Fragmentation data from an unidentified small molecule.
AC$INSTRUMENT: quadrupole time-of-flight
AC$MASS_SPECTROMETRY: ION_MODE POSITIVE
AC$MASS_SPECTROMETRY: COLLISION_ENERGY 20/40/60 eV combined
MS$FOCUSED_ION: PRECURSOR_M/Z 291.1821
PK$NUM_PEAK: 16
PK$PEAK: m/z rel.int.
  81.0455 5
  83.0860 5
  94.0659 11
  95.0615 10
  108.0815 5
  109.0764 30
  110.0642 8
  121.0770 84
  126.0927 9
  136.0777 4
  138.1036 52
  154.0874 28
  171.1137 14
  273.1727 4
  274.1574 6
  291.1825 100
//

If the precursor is [M+H]+, then M = 291.1821 - 1.0073 = 290.1748 Da.
Filtering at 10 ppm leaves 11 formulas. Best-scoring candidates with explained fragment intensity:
C8H22N10S -0.5 ppm, 92%
C15H22N4O2 +1.9 ppm, 96%
C8H19FN10O +7.2 ppm, 83%
m/z 126.0927 is explained by C15H22N4O2 as C7H12NO+; no subformula of C8H22N10S matches it.
Result: C15H22N4O2 explains the most MS/MS signal at +1.9 ppm, RDBE 7.
Main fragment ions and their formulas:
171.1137 C8H15N2O2+, loss of C7H8N2
154.0874 C8H12NO2+, loss of C7H11N3
138.1036 C7H12N3+, loss of C8H11NO2
121.0770 C7H9N2+, loss of C8H14N2O2
109.0764 C6H9N2+, loss of C9H14N2O2
95.0615 C5H7N2+, loss of C10H16N2O2
94.0659 C6H8N+, loss of C9H15N3O2
ID: CCC1CC(C(=O)N2CCCc3n[nH]cc3C2)CC(=O)N1  FORMULA: C15H22N4O2
